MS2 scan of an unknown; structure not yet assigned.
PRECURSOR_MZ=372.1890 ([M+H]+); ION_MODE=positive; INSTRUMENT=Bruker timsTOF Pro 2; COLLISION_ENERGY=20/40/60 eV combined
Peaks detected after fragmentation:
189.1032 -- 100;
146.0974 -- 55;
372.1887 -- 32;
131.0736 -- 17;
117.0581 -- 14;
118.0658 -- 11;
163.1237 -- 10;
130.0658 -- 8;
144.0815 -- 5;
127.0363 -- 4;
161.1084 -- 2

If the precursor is [M+H]+, then M = 372.1890 - 1.0073 = 371.1817 Da.
There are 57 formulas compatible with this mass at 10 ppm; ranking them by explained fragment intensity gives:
C16H21N9O2 -0.3 ppm, 100%
C18H24F3N3O2 -0.9 ppm, 100%
C21H23F2N3O +2.2 ppm, 100%
C15H25N5O6 +3.3 ppm, 100%
C14H20F3N9 +6.3 ppm, 100%
C21H23F2N3O and C16H21N9O2 explain the fragments about equally well. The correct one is C21H23F2N3O (+2.2 ppm, RDBE 11).
Major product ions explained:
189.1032 C11H13N2O+, loss of C10H11F2N
127.0363 C7H5F2+, loss of C14H19N3O
Portions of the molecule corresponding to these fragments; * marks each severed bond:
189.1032 *C(=O)N1CCC(c2ccccn2)CC1
Hence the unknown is O=C(NCC1(c2ccc(F)cc2F)CC1)N1CCC(c2ccccn2)CC1, corresponding to C21H23F2N3O.
